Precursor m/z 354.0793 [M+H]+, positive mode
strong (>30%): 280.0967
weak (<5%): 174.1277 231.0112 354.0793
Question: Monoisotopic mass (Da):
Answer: 353.0722
Question: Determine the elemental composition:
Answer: C19H15NO4S
Question: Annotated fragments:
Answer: 280.0967 C17H14NO3+
Question: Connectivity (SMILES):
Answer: COc1ccc(N2C=C3C(=O)c4ccccc4OC3SCC2=O)cc1
Question: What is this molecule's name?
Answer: 4-(4-methoxyphenyl)-4,11a-dihydro-6H-chromeno[3,2-f][1,4]thiazepine-3,6(2H)-dione
Question: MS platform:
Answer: Orbitrap ID-X
Question: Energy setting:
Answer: 20% (normalized)
